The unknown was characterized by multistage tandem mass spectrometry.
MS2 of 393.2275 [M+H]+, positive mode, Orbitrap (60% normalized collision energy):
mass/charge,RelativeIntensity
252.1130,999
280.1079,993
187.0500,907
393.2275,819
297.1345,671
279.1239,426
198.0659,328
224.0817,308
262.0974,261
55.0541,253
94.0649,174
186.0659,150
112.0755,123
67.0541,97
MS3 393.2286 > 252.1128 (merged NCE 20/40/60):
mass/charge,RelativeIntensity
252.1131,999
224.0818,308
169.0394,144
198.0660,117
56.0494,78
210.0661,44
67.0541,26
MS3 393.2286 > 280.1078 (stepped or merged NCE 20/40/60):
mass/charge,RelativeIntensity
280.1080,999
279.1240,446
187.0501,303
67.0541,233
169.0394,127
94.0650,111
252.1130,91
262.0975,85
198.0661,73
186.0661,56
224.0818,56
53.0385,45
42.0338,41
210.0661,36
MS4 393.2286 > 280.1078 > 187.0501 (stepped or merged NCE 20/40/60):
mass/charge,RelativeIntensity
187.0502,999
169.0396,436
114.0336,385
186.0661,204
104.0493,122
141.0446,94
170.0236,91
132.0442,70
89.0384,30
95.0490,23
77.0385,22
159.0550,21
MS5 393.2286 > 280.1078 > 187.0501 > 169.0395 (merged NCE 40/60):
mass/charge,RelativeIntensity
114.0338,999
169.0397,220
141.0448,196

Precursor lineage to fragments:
C23H29N4O2+ -(C8H15NO)-> C15H14N3O+
C23H29N4O2+ -(C7H15N)-> C16H14N3O2+
- What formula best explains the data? C23H28N4O2
- Assigned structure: O=C(NC1CCCCCC1)C1CCCN(c2ncnc3c2oc2ccccc23)C1
